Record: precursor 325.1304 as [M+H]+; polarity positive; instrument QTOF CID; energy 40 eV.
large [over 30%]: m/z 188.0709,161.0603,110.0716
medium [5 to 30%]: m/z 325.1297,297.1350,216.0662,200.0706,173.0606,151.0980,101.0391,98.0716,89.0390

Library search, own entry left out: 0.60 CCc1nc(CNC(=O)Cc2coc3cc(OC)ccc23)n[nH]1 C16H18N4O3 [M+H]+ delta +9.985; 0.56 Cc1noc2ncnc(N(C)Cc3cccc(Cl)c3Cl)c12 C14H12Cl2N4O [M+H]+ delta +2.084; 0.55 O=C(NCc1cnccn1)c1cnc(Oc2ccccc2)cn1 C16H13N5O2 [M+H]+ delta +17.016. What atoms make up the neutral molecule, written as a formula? C17H16N4O3. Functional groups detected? amide, benzene ring. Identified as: 2-{3-ethyl-5H,6H,7H,8H-[1,2,4]triazolo[4,3-a]pyrazine-7-carbonyl}-4H-chromen-4-one. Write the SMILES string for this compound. CCc1nnc2n1CCN(C(=O)c1cc(=O)c3ccccc3o1)C2.
